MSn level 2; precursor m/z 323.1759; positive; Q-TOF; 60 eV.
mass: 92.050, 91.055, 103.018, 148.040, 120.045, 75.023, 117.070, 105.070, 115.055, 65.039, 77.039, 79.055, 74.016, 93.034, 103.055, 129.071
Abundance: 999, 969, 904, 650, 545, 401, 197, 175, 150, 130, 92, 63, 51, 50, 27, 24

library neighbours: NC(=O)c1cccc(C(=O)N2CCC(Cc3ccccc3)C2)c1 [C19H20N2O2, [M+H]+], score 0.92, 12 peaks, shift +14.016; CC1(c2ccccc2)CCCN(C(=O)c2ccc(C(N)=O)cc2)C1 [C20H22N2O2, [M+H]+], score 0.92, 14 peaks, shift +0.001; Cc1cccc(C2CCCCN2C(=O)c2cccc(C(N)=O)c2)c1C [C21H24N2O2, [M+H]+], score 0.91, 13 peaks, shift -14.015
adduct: [M+H]+
neutral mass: 322.1681
formula: C20H22N2O2
groups: amide, benzene ring, piperidine
smiles: CC1(c2ccccc2)CCCN(C(=O)c2cccc(C(N)=O)c2)C1
